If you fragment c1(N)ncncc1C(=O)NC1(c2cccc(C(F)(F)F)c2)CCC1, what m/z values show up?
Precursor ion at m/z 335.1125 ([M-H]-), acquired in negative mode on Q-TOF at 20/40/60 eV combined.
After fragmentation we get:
strong (>30%): 307.0823 335.1127
medium (5-30%): 94.0413 136.0516 161.0470 291.0511
weak (<5%): 289.0718 292.0576
CCS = 176.1
